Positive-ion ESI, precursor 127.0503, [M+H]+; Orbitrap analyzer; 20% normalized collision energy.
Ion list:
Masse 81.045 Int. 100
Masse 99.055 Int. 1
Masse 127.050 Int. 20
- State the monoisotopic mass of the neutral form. 126.0429
- Possible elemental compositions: C5H6N2O2 (+0.8 ppm)
- Best-fit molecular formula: C5H6N2O2
- Note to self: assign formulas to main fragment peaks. 81.045 C4H5N2+
- What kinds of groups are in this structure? carboxylic acid, imidazole
- Give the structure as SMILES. O=C(O)Cc1cnc[nH]1
- Name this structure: 4-imidazoleacetate
- Which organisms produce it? Homo sapiens
